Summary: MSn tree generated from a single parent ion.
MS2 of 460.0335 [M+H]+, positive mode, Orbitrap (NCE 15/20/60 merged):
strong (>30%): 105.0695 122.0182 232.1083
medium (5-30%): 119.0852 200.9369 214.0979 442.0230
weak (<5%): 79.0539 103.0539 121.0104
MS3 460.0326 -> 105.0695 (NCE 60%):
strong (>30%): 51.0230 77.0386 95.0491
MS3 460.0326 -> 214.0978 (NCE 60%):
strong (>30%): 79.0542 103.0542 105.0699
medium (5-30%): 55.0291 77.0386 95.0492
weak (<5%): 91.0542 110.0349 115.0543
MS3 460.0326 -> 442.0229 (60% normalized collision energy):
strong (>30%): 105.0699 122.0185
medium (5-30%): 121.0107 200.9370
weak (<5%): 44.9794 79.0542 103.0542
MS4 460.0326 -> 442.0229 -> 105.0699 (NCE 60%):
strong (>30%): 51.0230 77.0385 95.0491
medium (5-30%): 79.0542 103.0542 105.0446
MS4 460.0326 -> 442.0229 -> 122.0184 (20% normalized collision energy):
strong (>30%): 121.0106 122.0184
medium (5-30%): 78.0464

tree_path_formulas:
C20H19BrN3O3S+ -(C12H10BrN3O3S)-> C8H9+
C20H19BrN3O3S+ -(C8H7BrO2S)-> C12H12N3O+
C20H19BrN3O3S+ -(H2O)-> C20H17BrN3O2S+ -(C12H8BrN3O2S)-> C8H9+
C20H19BrN3O3S+ -(H2O)-> C20H17BrN3O2S+ -(C13H11BrN3O2)-> C7H6S+
FORMULA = C20H18BrN3O3S
SMILES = c1ccccc1CCn1cc(NC(=O)CSc2ccc(Br)cc2)c(C(=O)O)n1
